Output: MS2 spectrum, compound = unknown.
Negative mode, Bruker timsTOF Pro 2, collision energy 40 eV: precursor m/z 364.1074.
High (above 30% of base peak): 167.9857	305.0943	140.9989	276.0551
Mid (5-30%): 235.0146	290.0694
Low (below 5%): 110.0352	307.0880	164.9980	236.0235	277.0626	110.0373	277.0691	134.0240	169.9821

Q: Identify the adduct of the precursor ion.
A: [M-H]-
Q: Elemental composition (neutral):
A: C17H20ClN3O4
Q: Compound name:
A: 2-{2-chloro-4-[1-(pentan-3-yl)-1H-pyrazole-5-amido]phenoxy}acetic acid
Q: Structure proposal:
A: CCC(CC)n1nccc1C(=O)Nc1ccc(OCC(=O)O)c(Cl)c1
